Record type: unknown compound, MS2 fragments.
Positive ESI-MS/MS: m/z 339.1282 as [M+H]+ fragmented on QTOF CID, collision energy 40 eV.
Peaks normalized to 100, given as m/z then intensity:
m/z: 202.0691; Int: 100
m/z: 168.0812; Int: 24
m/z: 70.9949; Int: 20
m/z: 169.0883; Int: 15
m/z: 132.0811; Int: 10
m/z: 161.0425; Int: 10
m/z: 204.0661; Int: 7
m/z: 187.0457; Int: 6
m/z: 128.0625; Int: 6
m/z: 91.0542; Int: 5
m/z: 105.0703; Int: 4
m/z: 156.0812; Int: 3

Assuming [M+H]+, subtracting the adduct gives 339.1282 - 1.0073 = 338.1209 Da for the neutral.
Exam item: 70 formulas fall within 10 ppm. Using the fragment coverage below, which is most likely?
C15H19FN4O2S -1.0 ppm, 97%
C18H18N4OS +2.3 ppm, 97%
C16H23N2O2PS -2.5 ppm, 97%
C17H23ClN2OS -3.1 ppm, 97%
Tie-break: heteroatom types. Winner C18H18N4OS (+2.3 ppm, RDBE 12); runner-up C15H19FN4O2S needs more element kinds.
Interpreting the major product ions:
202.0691 C12H12NS+, loss of C6H7N3O
187.0457 C11H9NS+, loss of C7H10N3O
105.0703 C8H9+, loss of C10H10N4OS
91.0542 C7H7+, loss of C11H12N4OS; benzyl/tropylium
Substructures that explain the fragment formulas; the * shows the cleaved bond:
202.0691 *Cc1csc(CCc2ccccc2)n1
187.0457 *c1csc(CCc2ccccc2)n1
105.0703 *CCc1ccccc1
91.0542 *Cc1ccccc1
The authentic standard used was 5-methyl-N-{[2-(2-phenylethyl)-1,3-thiazol-4-yl]methyl}pyrazine-2-carboxamide, C18H18N4OS, SMILES n1c(CNC(=O)c2cnc(C)cn2)csc1CCc1ccccc1.
